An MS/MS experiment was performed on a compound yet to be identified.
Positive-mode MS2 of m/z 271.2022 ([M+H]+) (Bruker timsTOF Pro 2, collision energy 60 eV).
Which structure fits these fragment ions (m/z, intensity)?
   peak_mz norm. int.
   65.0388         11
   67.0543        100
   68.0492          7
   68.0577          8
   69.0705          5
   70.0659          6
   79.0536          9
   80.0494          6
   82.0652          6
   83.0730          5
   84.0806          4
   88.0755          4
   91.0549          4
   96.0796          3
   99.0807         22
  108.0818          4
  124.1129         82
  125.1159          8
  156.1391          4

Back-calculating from [M+H]+, 271.2022 - 1.0073 yields a neutral mass of 270.1949 Da.
Elemental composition C14H26N2O3 (+2.1 ppm, RDBE 3), picked from 4 formulas within 10 ppm.
Assigned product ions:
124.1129 C8H14N+, loss of C6H13NO3
99.0807 C6H11O+, loss of C8H16N2O2
82.0652 C5H8N+, loss of C9H19NO3
79.0536 C6H7+, loss of C8H20N2O3
68.0492 C4H6N+, loss of C10H21NO3
67.0543 C5H7+, loss of C9H20N2O3
65.0388 C5H5+, loss of C9H22N2O3
The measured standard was 2-[(2-methoxycyclopentyl)amino]-1-(morpholin-4-yl)butan-1-one (C14H26N2O3), SMILES CCC(NC1CCCC1OC)C(=O)N1CCOCC1.
